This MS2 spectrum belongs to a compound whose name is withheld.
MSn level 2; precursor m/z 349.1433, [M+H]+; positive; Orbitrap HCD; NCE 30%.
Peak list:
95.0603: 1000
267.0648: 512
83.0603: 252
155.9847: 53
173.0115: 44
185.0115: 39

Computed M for [M+H]+: 349.1433 - 1.0073 = 348.1360
40 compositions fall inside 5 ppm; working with C17H21ClN4O2 (+2.1 ppm; RDBE 9).
Taking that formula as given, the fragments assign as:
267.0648 C11H12ClN4O2+, loss of C6H10
173.0115 C6H6ClN2O2+, loss of C11H16N2
155.9847 C6H3ClNO2+, loss of C11H19N3
95.0603 C5H7N2+, loss of C12H15ClN2O2
83.0603 C4H7N2+, loss of C13H15ClN2O2
Substructure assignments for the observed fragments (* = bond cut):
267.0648 *Oc1ncc(C(=O)NCc2cn[nH]c2C)cc1Cl
173.0115 *NC(=O)c1cnc(O*)c(Cl)c1
155.9847 *Oc1ncc(C(*)=O)cc1Cl
95.0603 *Cc1cn[nH]c1C
Top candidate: 5-chloro-6-(cyclohexyloxy)-N-[(3-methyl-1H-pyrazol-4-yl)methyl]pyridine-3-carboxamide, C17H21ClN4O2, SMILES Cc1[nH]ncc1CNC(=O)c1cnc(OC2CCCCC2)c(Cl)c1
